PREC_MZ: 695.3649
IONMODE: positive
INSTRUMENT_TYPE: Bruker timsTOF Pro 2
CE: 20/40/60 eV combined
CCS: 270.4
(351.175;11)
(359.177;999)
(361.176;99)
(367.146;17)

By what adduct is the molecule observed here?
[2M+Na]+
So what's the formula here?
C18H28N2O2S
Fragmentation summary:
359.177 C18H28N2NaO2S+
